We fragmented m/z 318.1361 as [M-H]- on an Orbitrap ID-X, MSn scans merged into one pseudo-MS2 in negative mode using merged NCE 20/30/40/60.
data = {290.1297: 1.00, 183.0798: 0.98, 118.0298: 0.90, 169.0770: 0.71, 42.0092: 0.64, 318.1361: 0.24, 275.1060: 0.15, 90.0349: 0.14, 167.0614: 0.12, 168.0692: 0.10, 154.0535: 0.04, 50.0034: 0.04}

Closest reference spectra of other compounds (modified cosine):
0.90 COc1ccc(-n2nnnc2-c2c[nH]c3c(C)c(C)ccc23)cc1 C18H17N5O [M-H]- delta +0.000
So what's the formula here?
C15H18FN5O2
Peak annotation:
118.0298 C7H4NO-, 90.0349 C6H4N-, 50.0034 C3N-
Annotation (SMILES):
O=C1CN(C2CCN(c3ncncc3F)CC2)C(=O)N1C1CC1
